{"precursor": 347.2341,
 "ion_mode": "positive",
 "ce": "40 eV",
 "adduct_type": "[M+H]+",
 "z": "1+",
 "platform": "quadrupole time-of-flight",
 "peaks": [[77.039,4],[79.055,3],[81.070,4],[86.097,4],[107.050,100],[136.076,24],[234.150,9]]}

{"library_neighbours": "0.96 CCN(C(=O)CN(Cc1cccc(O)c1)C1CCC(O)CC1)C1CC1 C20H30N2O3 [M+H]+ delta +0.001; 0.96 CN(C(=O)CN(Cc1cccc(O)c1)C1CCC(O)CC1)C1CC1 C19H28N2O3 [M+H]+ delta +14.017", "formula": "C20H30N2O3", "precursor_ion": "C20H31N2O3+", "diagnostic_ions": "77.039 = phenyl", "smiles": "CN(CC1CC1)C(=O)CN(Cc1cccc(O)c1)C1CCC(O)CC1"}
